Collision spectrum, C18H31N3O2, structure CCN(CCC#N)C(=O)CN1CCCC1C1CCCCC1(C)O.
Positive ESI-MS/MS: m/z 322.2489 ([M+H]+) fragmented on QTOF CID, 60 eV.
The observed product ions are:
Strong (> 30 %)	82.0653 [C5H8N+]
Medium (5–30 %)	111.0921 [C6H11N2+], 93.0699 [C7H9+], 91.0547 [C7H7+], 81.0700 [C6H9+], 79.0544 [C6H7+], 77.0387 [C6H5+]
Weak (≤ 5 %)	107.0857 [C8H11+], 105.0701 [C8H9+], 95.0857 [C7H11+], 84.0810 [C5H10N+], 80.0497 [C5H6N+]
Collision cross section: 177.0
